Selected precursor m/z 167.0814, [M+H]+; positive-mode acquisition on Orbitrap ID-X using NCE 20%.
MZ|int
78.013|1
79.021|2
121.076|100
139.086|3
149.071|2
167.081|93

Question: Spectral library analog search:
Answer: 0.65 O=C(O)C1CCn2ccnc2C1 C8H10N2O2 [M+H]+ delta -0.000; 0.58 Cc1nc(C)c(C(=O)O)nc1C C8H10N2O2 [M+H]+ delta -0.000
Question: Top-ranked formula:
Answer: C8H10N2O2
Question: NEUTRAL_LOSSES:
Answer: CO (carbon monoxide) to 139.086; CH2O2 (formic acid (or H2O + CO)) to 121.076
Question: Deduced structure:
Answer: O=C(O)C1CCc2cn[nH]c2C1
